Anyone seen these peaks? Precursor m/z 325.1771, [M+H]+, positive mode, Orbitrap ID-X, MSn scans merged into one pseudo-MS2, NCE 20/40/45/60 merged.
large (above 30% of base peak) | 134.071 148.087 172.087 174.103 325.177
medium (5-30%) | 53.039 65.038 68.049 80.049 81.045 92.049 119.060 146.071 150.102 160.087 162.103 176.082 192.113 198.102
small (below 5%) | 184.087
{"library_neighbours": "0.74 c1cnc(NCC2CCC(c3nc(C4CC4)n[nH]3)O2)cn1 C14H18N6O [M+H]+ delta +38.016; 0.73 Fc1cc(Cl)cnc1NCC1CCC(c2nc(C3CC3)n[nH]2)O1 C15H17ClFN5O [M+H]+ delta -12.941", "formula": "C17H20N6O", "smiles": "C1CC1c1n[nH]c(C2CCC(CNc3cc(C)ncc3C#N)O2)n1"}
